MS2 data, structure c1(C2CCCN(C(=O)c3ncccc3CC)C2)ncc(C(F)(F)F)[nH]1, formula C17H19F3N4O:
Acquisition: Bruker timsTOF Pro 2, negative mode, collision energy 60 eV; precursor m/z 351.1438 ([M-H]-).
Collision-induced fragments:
ABUNDANT (> 30 %): 218.091, 161.034, 148.026, 88.001
LESS ABUNDANT (5–30 %): 187.050, 216.075, 188.045, 198.085
Ion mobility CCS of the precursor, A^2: 177.3
